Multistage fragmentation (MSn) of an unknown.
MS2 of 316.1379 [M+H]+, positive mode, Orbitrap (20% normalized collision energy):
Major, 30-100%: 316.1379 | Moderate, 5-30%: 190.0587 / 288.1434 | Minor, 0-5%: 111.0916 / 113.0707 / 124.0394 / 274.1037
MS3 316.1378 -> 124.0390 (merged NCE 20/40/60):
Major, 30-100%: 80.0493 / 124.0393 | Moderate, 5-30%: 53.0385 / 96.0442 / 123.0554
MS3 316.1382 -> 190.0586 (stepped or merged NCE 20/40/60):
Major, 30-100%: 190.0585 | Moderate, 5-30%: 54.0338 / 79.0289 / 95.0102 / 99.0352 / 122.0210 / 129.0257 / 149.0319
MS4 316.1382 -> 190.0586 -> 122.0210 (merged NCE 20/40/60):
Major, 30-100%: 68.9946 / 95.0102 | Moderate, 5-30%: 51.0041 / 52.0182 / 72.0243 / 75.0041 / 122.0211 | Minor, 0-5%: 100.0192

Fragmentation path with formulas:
C13H17F3N5O+ -(C6H10N2O)-> C7H7F3N3+
Top-ranked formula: C13H16F3N5O
What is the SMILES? C1(=O)CN(C2CN(c3cc(C(F)(F)F)nc(C)n3)C2)CCN1
